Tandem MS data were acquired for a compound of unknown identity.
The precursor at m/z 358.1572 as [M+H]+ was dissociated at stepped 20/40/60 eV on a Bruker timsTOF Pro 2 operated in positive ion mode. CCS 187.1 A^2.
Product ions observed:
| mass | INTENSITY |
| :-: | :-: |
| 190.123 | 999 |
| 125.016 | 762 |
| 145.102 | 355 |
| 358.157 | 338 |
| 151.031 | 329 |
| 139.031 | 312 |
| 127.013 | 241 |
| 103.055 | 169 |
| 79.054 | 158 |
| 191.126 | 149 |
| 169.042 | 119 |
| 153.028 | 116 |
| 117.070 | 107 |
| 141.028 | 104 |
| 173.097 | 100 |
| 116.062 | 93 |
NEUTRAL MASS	357.1496
PRECURSOR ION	C21H25ClNO2+
FRAGMENTS	190.123 C12H16NO+; 151.031 C9H8Cl+; 145.102 C11H13+; 139.031 C8H8Cl+; 125.016 C7H6Cl+
DIAGNOSTIC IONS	125.016 = chlorobenzyl
FORMULA	C21H24ClNO2
RDBE	10
SMILES	C1C2C3CC4C2C2C1C3C(C(=O)NC(CCO)c1ccc(Cl)cc1)C42
